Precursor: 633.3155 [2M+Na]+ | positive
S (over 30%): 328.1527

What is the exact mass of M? 305.1627. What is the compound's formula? C17H23NO4. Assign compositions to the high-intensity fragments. 328.1527 C17H23NNaO4+. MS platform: Bruker timsTOF Pro 2. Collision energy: 20 eV. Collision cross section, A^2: 254.2.
